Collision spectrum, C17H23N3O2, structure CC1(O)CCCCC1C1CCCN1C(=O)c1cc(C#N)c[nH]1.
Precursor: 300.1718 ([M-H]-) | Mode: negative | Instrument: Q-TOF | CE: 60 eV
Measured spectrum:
mz: 89.0140; 90.0221; 91.0298; 104.0375; 118.0168; 158.0360; 160.0514; 186.0669
norm. int.: 4; 100; 47; 6; 17; 4; 5; 9
assignment: C5HN2-; C5H2N2-; C5H3N2-; C6H4N2-; C6H2N2O-; C8H4N3O-; C8H6N3O-; C10H8N3O-
